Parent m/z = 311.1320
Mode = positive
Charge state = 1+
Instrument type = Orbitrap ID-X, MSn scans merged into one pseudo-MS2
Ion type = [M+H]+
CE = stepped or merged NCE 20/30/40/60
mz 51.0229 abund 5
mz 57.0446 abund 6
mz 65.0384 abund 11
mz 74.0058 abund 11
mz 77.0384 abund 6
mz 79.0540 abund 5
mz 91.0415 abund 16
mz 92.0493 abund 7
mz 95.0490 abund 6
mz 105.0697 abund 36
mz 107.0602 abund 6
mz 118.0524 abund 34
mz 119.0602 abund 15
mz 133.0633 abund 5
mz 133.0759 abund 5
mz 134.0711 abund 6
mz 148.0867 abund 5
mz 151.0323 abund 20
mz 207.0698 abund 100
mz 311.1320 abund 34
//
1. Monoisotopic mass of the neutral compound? 310.1252
2. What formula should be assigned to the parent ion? C17H19N4S+
3. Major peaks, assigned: 207.0698 C9H11N4S+, 105.0697 C8H9+, 91.0415 C6H5N+
4. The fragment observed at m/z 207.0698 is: C9H11N4S+
5. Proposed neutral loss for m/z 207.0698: C8H8
6. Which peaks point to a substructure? 77.0384 = phenyl
7. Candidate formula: C17H18N4S
8. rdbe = 11
9. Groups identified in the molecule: aniline nitrogen, thioether, benzene ring
10. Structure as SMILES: Cc1ccc(CSc2nnc(-c3ccc(N)cc3)n2C)cc1
